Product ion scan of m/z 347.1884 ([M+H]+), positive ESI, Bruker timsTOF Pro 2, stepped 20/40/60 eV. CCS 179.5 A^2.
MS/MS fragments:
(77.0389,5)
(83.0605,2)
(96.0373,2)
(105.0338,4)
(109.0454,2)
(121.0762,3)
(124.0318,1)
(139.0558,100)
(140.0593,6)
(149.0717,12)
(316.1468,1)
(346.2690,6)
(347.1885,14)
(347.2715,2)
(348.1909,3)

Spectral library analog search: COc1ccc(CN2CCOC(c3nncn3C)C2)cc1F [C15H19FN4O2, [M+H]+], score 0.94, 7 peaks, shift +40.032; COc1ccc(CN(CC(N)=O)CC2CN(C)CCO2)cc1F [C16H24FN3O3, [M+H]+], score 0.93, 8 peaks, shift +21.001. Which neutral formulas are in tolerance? C18H23FN4O2 (+1.8 ppm), C15H27ClF4N2 (+3.6 ppm), C10H27FN6O4S (+3.7 ppm); 46 CHNOPSFCl formulas within 10 ppm. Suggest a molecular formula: C18H23FN4O2. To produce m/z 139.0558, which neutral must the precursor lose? C10H16N4O. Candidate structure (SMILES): COc1ccc(CNCC2CC(=O)N(C)C2c2nccn2C)cc1F.
